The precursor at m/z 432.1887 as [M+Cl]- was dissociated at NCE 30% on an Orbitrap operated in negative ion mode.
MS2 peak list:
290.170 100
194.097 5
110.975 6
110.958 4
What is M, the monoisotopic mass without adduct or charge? 397.2188. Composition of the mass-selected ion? C23H31ClN3OS-. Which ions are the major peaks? 290.170 C16H24N3S-; 194.097 C14H12N-. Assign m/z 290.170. C16H24N3S-. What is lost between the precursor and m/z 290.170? C7H7ClO. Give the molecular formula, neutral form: C23H31N3OS. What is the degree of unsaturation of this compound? 10. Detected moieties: alcohol; tertiary amine; benzene ring. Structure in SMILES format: c1ccccc1C(NC(=S)NC1CCCCC1N(C)C)C(O)c1ccccc1.
